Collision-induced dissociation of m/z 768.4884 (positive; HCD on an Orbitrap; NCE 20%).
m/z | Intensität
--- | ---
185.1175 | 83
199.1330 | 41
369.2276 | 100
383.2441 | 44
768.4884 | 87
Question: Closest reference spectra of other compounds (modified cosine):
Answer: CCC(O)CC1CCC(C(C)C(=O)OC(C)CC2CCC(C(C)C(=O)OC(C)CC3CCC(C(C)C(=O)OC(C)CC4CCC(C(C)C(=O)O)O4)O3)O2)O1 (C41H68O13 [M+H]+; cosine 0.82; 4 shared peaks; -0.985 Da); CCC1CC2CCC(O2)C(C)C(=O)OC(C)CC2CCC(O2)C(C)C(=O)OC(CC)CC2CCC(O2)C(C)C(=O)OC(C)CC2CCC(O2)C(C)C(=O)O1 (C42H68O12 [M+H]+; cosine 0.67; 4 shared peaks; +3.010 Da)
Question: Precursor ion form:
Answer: [M+NH4]+
Question: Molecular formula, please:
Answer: C41H66O12
Question: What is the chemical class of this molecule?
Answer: Phenylpropanoids and polyketides > Macrolides and analogues
Question: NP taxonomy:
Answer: Polyketides > Polyethers > Macrotetrolides
Question: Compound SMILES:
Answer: O1C2CCC1C(C)C(=O)OC(C)CC1CCC(O1)C(C)C(=O)OC(CC)CC1CCC(O1)C(C)C(=O)OC(C)CC1CCC(O1)C(C)C(=O)OC(C)C2
Question: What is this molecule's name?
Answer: Monactin
Question: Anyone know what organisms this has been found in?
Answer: Streptomyces griseus, Streptomyces globisporus and others
